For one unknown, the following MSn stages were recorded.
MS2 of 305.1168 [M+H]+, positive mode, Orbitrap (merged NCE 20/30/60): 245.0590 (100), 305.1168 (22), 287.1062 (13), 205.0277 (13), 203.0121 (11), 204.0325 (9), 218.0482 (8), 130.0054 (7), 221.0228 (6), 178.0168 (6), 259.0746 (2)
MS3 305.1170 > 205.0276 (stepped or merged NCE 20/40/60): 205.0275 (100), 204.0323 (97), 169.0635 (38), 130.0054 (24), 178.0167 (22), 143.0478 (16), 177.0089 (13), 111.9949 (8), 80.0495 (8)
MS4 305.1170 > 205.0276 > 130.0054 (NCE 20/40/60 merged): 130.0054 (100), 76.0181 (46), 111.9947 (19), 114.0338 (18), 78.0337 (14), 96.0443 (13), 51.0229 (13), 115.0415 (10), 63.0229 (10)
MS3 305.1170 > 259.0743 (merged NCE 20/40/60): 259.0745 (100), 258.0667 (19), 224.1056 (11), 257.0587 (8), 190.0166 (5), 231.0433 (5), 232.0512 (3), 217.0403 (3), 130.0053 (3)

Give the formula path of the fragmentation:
C15H18ClN4O+ -(C6H12O)-> C9H6ClN4+
C15H18ClN4O+ -(C2H6O)-> C13H12ClN4+
Write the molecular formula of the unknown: C15H17ClN4O. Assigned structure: C(C(C)O)C1CCCN1c1nc2cc(Cl)ccn2c1C#N.
